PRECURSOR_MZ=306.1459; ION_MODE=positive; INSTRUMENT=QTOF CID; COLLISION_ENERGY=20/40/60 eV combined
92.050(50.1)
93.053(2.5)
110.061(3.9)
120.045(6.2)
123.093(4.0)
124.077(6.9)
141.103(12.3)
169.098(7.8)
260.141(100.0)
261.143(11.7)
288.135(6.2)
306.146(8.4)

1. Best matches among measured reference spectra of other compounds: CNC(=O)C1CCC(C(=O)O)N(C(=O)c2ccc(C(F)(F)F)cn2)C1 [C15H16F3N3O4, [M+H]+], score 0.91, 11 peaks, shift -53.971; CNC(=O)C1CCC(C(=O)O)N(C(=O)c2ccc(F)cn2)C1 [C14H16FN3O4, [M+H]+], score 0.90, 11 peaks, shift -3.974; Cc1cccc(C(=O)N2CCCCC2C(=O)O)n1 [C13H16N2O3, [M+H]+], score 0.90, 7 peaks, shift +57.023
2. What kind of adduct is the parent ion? [M+H]+
3. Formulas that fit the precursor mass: C15H19N3O4 (+3.5 ppm), C9H21F2N3O6 (-4.0 ppm), C13H21F2N3OS (+4.2 ppm); 28 CHNOPSFCl formulas within 10 ppm
4. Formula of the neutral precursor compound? C15H19N3O4
5. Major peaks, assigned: 260.141 C14H18N3O2+; 141.103 C7H13N2O+; 92.050 C6H6N+
6. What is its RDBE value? 8
7. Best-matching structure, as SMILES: CNC(=O)C1CCC(C(=O)O)N(C(=O)c2ncccc2C)C1
